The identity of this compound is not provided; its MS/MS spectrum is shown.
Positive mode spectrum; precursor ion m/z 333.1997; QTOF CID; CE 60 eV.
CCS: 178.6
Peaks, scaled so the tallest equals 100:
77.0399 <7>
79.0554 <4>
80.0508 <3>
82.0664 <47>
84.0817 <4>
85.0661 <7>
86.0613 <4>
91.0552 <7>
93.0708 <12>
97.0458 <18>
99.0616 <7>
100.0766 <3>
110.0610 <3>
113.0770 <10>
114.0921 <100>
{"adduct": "[M+H]+", "neutral_mass": "332.1911", "fragments": "114.0921 C6H12NO+; 113.0770 C7H10F+; 99.0616 C6H8F+; 85.0661 C5H9O+; 82.0664 C5H8N+", "formula": "C16H26F2N2O3", "rdbe": "4", "groups": "amide; methoxy; pyrrolidine", "smiles": "CNC(=O)C1(COC)CCCN1C(=O)CC1CCC(F)(F)CC1", "name": "1-[2-(4,4-difluorocyclohexyl)acetyl]-2-(methoxymethyl)-N-methylpyrrolidine-2-carboxamide"}
